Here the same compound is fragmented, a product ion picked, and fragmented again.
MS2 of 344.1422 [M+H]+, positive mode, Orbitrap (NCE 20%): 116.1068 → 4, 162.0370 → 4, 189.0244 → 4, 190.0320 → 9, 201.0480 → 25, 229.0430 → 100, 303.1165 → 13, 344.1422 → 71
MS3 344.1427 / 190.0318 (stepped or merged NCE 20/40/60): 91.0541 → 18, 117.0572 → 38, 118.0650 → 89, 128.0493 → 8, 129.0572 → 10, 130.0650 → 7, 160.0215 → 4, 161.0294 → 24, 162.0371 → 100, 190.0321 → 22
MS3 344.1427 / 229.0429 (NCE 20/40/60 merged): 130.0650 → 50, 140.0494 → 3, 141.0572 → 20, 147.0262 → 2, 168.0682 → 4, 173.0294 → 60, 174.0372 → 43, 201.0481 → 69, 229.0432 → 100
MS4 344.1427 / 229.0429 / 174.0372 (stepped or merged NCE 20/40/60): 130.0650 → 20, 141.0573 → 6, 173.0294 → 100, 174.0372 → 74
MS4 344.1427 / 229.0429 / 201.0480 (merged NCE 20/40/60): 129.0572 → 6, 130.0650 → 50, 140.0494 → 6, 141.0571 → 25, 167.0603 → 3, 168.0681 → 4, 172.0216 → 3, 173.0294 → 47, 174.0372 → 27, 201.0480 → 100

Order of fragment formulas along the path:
C18H22N3O2S+, minus C8H14N2O gives C10H8NOS+
C18H22N3O2S+, minus C6H13NO gives C12H9N2OS+, minus C2HNO gives C10H8NS+
C18H22N3O2S+, minus C6H13NO gives C12H9N2OS+, minus CO gives C11H9N2S+
- Which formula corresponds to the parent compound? C18H21N3O2S
- Structure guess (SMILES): CC1CN(C(=O)Cn2cc(SCC#N)c3ccccc32)CC(C)O1
